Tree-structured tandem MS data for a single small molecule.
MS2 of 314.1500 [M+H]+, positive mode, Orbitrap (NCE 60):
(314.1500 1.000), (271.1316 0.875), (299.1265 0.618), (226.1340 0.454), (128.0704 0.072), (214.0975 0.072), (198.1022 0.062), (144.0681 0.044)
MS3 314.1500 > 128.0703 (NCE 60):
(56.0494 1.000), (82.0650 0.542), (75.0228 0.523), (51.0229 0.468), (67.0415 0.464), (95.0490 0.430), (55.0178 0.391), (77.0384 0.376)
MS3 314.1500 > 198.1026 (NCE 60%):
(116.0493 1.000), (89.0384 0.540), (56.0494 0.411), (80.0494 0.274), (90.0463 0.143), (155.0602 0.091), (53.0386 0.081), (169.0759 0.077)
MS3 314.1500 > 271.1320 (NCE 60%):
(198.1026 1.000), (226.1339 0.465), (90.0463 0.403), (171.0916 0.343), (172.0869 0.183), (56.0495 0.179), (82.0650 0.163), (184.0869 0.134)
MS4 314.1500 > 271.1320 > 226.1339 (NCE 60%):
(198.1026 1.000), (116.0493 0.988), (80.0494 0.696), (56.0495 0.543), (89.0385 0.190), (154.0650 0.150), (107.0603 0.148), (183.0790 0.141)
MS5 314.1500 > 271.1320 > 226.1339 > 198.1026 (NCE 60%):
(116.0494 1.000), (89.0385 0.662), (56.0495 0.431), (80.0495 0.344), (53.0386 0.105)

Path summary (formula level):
C17H20N3O3+ -(C11H10N2O)-> C6H10NO2+
C17H20N3O3+ -(C5H8O3)-> C12H12N3+
Question: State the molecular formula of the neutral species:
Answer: C17H19N3O3
Question: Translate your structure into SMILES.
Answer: C1(C(=O)O)CCCN(c2cc(-c3ccc(OC)cc3)ncn2)C1
